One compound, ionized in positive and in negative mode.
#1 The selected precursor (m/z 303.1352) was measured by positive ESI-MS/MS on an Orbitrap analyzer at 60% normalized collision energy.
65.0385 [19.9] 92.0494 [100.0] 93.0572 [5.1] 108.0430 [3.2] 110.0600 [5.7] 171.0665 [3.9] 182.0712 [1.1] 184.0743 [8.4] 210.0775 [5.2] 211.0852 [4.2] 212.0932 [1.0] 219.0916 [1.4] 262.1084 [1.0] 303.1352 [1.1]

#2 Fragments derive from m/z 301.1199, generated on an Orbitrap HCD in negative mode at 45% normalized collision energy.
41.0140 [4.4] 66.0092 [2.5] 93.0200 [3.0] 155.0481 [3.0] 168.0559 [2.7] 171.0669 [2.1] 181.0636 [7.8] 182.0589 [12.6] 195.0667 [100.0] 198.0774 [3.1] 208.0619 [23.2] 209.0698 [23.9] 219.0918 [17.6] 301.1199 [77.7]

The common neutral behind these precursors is 302.1279 from 303.1352 as [M+H]+, 302.1272 from 301.1199 as [M-H]-.
FORMULA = C17H14N6
FRAGMENTS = from the [M-H]- precursor, 209.0698 C11H7N5-; 208.0619 C11H6N5-; 195.0667 C11H7N4-
SMILES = c1ccc(-c2cc(NCc3cccnc3)n3ncnc3n2)cc1
